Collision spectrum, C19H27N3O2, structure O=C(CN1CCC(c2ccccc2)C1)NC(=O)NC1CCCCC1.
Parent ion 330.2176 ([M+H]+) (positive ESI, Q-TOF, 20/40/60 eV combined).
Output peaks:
strong (>30%): 91.055 [C7H7+] 131.086 [C10H11+] 160.113 [C11H14N+] 231.113 [C13H15N2O2+]
medium (5-30%): 85.040 [C3H5N2O+] 100.112 [C6H14N+] 129.070 [C10H9+] 205.134 [C12H17N2O+] 330.217 [C19H28N3O2+]
weak (<5%): 113.035 [C4H5N2O2+] 116.062 [C9H8+] 143.086 [C11H11+]
Collision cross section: 192.0
